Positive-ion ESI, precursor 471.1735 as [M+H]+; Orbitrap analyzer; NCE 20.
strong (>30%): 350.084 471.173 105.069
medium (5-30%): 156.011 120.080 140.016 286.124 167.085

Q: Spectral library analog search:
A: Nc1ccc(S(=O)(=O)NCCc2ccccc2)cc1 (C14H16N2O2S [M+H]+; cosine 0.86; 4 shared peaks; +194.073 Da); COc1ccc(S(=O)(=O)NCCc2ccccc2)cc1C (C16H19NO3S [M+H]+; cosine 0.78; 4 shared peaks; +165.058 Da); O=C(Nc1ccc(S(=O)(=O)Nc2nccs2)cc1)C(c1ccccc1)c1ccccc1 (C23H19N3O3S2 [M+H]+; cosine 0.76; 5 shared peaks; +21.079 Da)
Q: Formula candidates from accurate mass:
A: C19H30Cl2F2N4O3 (-0.2 ppm), C28H26N2O3S (-0.4 ppm), C18H27N6O7P (-3.5 ppm); 152 CHNOPSFCl formulas within 5 ppm
Q: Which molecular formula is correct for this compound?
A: C28H26N2O3S
Q: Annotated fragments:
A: 350.084 C20H16NO3S+, 156.011 C6H6NO2S+, 105.069 C8H9+
Q: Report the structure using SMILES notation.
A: O=C(Nc1ccc(S(=O)(=O)NCCc2ccccc2)cc1)C(c1ccccc1)c1ccccc1
